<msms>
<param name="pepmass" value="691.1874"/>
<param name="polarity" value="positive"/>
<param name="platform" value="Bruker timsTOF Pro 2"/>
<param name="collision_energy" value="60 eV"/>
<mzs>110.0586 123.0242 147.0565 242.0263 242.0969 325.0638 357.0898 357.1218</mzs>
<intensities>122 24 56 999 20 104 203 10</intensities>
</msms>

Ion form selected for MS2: [2M+Na]+
Formula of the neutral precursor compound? C16H18N2O4S
Annotated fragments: 110.0586 C4H9NNaO+
Substructures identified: carboxylic acid, amide, methoxy, benzene ring, thiazole
Suggested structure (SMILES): COCC(C)(NC(=O)c1csc(-c2ccccc2C)n1)C(=O)O
